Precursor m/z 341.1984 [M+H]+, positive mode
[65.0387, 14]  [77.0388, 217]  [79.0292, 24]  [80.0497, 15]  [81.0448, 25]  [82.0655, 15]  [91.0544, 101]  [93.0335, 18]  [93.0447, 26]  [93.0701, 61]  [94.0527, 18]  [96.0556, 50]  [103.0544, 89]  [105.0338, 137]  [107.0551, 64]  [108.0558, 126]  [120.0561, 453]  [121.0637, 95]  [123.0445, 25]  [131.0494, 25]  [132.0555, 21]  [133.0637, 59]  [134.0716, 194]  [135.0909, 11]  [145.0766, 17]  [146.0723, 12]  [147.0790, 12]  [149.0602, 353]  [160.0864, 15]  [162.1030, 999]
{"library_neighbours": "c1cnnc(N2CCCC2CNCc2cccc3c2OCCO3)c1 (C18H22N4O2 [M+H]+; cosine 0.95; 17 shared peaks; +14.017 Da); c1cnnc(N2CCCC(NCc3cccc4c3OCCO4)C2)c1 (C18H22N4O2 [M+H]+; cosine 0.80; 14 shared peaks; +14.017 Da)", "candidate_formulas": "C17H29N2O3P (-1.3 ppm), C12H24N10S (+1.5 ppm), C19H24N4O2 (+3.5 ppm), C17H34Cl2O2 (-7.2 ppm), C16H30F2O3S (+8.1 ppm); 36 CHNOPSFCl formulas within 10 ppm", "formula": "C19H24N4O2", "precursor_ion": "C19H25N4O2+", "fragments": "162.1030 C9H12N3+; 149.0602 C9H9O2+; 120.0561 C6H6N3+", "groups": "tertiary amine; benzene ring; pyrrolidine", "smiles": "CN(Cc1cccc2c1OCCO2)CC1CCCN1c1cccnn1", "instrument": "Bruker timsTOF Pro 2", "collision_energy": "60 eV", "ccs": "174.6"}
